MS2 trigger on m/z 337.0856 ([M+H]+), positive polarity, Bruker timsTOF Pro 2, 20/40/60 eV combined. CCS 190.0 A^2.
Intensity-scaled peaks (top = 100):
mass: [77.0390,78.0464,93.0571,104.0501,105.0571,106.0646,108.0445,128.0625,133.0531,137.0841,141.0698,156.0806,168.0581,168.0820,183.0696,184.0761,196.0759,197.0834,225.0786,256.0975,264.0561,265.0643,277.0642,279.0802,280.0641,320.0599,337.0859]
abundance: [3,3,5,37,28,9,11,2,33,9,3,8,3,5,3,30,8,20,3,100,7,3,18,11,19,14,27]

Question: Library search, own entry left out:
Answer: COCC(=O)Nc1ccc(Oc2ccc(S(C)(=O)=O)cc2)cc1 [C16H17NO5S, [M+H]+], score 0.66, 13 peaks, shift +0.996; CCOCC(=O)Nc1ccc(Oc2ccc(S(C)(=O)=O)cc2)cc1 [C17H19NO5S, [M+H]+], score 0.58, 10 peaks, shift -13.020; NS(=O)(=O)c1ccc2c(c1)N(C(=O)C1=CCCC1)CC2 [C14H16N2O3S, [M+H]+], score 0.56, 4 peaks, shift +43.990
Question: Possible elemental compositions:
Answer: C15H16N2O5S (+1.0 ppm), C14H21ClO5S (-4.5 ppm), C11H7F3N10 (-7.1 ppm); 102 CHNOPSFCl formulas within 10 ppm
Question: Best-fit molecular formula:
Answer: C15H16N2O5S
Question: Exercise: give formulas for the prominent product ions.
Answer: 320.0599 C15H14NO5S+, 280.0641 C13H14NO4S+, 277.0642 C13H13N2O3S+, 256.0975 C15H14NO3+, 184.0761 C12H10NO+, 133.0531 C8H7NO+, 105.0571 C7H7N+, 104.0501 C7H6N+
Question: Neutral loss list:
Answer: H3N (ammonia) to 320.0599
Question: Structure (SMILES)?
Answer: COCC(=O)Nc1ccc(Oc2ccc(S(N)(=O)=O)cc2)cc1
